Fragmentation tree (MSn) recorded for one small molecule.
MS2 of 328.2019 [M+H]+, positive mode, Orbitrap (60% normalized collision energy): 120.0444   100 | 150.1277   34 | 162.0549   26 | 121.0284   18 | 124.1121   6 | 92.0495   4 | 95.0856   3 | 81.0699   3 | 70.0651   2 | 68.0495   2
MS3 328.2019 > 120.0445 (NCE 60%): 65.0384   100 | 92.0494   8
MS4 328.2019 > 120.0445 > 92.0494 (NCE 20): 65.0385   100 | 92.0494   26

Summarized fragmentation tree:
C19H26N3O2+ -(C12H20N2O)-> C7H6NO+ -(CO)-> C6H6N+
{"formula": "C19H25N3O2", "smiles": "CC(=O)Nc1ccc(C(=O)N2CC(N3CC4CCCC4C3)C2)cc1"}
